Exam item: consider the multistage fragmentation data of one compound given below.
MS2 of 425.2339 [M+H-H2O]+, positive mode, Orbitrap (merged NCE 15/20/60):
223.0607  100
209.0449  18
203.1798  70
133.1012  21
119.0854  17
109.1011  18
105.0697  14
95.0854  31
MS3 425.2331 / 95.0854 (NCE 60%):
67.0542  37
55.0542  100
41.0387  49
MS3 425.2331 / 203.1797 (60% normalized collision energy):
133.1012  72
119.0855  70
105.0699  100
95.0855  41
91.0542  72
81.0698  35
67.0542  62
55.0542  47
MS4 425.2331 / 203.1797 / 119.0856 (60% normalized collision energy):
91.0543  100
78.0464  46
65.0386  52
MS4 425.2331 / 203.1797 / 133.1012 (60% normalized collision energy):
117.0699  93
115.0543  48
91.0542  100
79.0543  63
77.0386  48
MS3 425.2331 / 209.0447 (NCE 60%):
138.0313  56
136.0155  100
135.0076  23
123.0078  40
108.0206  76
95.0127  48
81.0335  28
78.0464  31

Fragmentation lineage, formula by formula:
C26H33O5+, minus C19H22O5 gives C7H11+
C26H33O5+, minus C11H10O5 gives C15H23+, minus C6H12 gives C9H11+
C26H33O5+, minus C11H10O5 gives C15H23+, minus C5H10 gives C10H13+
C26H33O5+, minus C16H24 gives C10H9O5+
What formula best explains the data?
C26H34O6
Biosynthetic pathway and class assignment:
Shikimates and Phenylpropanoids / Coumarins
SMILES:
C1CC2(C)C(COc3c(OC)cc4ccc(=O)oc4c3OC)C(C)=CCC2C(C)(C)C1O
